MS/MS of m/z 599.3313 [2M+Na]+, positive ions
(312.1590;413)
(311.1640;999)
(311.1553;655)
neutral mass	288.1699
formula	C14H20N6O
instrument	Bruker timsTOF Pro 2
collision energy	20 eV
